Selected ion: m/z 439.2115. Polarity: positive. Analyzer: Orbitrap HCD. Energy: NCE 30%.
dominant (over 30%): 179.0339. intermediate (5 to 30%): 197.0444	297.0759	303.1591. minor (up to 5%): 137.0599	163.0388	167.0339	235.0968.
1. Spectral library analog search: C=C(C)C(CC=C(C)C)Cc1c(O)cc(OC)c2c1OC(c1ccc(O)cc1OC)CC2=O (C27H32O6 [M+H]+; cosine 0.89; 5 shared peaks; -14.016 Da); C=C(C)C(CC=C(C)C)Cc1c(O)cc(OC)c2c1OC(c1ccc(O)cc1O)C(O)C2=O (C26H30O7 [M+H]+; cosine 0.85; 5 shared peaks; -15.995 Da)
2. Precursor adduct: [M+H]+
3. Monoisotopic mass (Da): 438.2042
4. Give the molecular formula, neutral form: C26H30O6
5. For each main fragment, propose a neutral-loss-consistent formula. 303.1591 C18H23O4+; 297.0759 C17H13O5+; 179.0339 C9H7O4+
6. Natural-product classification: Shikimates and Phenylpropanoids / Flavonoids / Flavanones
7. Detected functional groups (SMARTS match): ketone, phenol, methoxy, benzene ring, prenyl
8. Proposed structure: C=C(C)C(CC=C(C)C)Cc1c(O)cc(OC)c2c1OC(c1ccc(O)cc1O)CC2=O
9. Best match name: Kurarinone
10. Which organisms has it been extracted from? Sophora flavescens, Megaselia flavescens, Sophora alopecuroides
